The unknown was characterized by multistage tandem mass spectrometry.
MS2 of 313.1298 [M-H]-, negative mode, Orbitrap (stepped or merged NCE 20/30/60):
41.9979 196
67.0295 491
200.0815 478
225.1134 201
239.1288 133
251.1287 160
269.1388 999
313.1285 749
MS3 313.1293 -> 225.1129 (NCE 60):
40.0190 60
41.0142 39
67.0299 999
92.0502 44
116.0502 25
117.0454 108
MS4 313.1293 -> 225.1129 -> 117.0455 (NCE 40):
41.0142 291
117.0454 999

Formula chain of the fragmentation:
C16H17N4O3- -(C3H4O3)-> C13H13N4- -(C6H8N2)-> C7H5N2-
{"formula": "C16H18N4O3", "smiles": "c1(N2CCOCC2)nc(C)cc(Nc2ccccc2C(=O)O)n1"}
